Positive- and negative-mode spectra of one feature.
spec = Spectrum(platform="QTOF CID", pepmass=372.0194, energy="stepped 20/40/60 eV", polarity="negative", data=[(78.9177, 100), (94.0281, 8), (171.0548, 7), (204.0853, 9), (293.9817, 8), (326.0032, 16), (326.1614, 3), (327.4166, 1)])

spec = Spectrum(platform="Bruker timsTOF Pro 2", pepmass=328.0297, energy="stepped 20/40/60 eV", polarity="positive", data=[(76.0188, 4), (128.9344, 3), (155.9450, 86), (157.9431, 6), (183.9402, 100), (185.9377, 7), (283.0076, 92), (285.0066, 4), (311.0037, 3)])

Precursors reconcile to 327.0212 from 372.0194 as [M+HCOO]-, 327.0224 from 328.0297 as [M+H]+.
1. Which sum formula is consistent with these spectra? C12H14BrN3O3
2. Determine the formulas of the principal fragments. from the [M+H]+ precursor, 311.0037 C12H12BrN2O3+, 283.0076 C11H12BrN2O2+, 183.9402 C6H3BrNO+, 155.9450 C5H3BrN+, 76.0188 C5H2N+
3. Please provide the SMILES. COC1CC(C(N)=O)N(C(=O)c2cncc(Br)c2)C1
